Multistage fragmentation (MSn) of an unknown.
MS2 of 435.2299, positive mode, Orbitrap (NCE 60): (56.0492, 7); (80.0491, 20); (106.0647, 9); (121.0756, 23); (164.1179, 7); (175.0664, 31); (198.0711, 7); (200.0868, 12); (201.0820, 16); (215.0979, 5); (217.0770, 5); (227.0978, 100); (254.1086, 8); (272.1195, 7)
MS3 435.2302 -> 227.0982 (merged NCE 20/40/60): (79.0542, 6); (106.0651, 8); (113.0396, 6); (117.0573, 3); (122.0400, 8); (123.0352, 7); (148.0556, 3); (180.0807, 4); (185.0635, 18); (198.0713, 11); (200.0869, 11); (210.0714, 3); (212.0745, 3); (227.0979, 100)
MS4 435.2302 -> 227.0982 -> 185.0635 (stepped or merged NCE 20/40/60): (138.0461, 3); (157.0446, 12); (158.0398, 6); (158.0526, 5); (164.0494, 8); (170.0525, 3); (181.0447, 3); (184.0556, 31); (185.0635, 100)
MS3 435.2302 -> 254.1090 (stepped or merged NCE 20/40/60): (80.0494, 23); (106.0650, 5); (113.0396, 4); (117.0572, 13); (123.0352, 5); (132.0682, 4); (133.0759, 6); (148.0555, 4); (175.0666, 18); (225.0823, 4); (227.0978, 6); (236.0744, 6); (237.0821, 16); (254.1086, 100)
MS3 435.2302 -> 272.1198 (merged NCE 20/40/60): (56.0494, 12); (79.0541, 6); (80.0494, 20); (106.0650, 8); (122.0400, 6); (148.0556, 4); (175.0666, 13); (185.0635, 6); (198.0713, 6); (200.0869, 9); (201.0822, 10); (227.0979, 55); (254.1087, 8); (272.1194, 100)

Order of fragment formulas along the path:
C24H28FN6O+ -(C10H16N4O)-> C14H12FN2+ -(C2H4N)-> C12H8FN+
C24H28FN6O+ -(C9H15N3O)-> C15H13FN3+
C24H28FN6O+ -(C9H13N3)-> C15H15FN3O+
Name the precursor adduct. [M+H]+. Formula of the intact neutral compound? C24H27FN6O. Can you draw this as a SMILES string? O=C(c1cnn(-c2cccc(F)c2)c1C1CCNCC1)N1CCN(c2ccccn2)CC1. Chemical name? 1-[1-(3-FLUOROPHENYL)-5-(PIPERIDIN-4-YL)-1H-PYRAZOLE-4-CARBONYL]-4-(PYRIDIN-2-YL)PIPERAZINE.
